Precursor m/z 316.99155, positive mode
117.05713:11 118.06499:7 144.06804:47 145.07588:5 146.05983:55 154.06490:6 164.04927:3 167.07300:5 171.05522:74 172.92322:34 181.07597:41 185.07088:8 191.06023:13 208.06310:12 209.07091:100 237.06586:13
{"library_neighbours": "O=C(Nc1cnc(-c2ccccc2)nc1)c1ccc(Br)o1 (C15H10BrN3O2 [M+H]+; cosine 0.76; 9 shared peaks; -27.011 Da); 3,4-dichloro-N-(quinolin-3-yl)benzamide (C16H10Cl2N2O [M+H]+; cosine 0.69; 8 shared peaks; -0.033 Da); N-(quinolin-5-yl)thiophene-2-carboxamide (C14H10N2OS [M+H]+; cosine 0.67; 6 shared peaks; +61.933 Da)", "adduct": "[M+H]+", "formula": "C14H9BrN2O2", "groups": "amide; benzene ring; pyridine; furan; aryl bromide", "smiles": "O=C(Nc1cccc2ncccc12)c1ccc(Br)o1", "instrument": "Orbitrap ID-X", "collision_energy": "60% (normalized)"}
